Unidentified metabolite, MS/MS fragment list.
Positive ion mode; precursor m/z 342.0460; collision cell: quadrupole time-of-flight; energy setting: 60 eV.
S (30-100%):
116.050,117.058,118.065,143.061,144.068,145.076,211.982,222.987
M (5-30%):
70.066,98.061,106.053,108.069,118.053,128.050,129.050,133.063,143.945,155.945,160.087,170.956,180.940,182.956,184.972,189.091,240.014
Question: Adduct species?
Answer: [M+H]+
Question: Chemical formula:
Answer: C13H16BrN3O3
Question: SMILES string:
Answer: CCOC(=O)c1nc(N2CCC(C(N)=O)C2)ccc1Br
Question: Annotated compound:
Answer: ethyl 3-bromo-6-(3-carbamoylpyrrolidin-1-yl)pyridine-2-carboxylate
